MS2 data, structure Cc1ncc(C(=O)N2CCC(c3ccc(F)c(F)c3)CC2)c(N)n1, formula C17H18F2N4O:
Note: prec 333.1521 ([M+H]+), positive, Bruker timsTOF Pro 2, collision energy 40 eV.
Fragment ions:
++ 5-30%: 97.041,196.094 [C11H12F2N+],275.100. +++ 30-100%: 95.025,136.051 [C6H6N3O+],138.067 [C6H8N3O+],198.110 [C11H14F2N+],333.153 [C17H19F2N4O+].
Collision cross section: 184.0
